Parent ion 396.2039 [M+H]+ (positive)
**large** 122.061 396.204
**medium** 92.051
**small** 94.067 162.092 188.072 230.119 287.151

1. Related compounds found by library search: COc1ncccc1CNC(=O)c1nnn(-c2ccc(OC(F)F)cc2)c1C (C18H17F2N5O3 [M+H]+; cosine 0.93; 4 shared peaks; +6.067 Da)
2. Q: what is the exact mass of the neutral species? 395.1957
3. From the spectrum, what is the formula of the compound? C21H25N5O3
4. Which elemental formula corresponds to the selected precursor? C21H26N5O3+
5. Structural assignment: C(=O)(NCc1cccnc1OC)c1nnn(-c2ccc(OC(C)C)cc2)c1CC
6. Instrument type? Bruker timsTOF Pro 2
7. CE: 20 eV
8. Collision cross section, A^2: 213.5
